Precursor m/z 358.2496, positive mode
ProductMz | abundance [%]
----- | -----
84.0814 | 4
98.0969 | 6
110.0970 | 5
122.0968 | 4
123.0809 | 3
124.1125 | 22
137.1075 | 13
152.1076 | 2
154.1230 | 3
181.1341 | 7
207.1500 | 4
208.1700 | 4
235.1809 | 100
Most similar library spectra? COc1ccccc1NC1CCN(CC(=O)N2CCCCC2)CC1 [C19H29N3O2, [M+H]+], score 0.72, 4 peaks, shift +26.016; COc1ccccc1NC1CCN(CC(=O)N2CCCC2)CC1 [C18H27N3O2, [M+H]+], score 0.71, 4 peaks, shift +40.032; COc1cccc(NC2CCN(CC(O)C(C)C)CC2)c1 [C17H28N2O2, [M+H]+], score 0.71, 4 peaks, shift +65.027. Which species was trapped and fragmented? [M+H]+. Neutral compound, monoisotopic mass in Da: 357.2416. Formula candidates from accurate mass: C21H31N3O2 (+1.9 ppm), C20H36ClNO2 (-3.2 ppm), C15H33F2N3O4 (-4.4 ppm), C10H31N9O5 (-7.0 ppm), C18H35N3O2S (-7.5 ppm); 22 CHNOPSFCl formulas within 10 ppm. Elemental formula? C21H31N3O2. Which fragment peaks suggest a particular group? 84.0814 = tetrahydropyridinium (piperidine type). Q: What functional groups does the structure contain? methoxy; tertiary amine; aniline nitrogen; nitrile; benzene ring; piperidine. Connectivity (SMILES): COc1cccc(NC2CCN(CCCC3(C#N)CCOCC3)CC2)c1. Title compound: 4-(3-{4-[(3-methoxyphenyl)amino]piperidin-1-yl}propyl)oxane-4-carbonitrile. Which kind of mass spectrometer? Bruker timsTOF Pro 2. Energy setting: 40 eV. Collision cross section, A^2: 189.9.
